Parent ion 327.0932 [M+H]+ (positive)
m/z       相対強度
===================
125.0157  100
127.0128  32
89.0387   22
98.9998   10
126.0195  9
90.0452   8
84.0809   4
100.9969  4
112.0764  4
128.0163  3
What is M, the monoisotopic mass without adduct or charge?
326.0856
Suggest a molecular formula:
C15H19ClN2O2S
Output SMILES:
NC(=O)C1CCN(C(=O)CSCc2ccc(Cl)cc2)CC1
MS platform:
Bruker timsTOF Pro 2
Which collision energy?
60 eV
Collision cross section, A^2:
167.9
